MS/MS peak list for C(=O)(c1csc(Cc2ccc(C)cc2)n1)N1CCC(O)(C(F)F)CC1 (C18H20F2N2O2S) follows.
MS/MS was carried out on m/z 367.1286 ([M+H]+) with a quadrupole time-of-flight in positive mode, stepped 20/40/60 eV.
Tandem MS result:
mass/charge  int  Annotation
105.0706  39  C5H10FO+
134.0784  5  C6H10F2N+
147.0270  5
148.0349  17
173.0300  3
188.0536  3
216.0488  100
234.0594  13
367.1304  96  C18H21F2N2O2S+
CCS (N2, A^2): 186.7
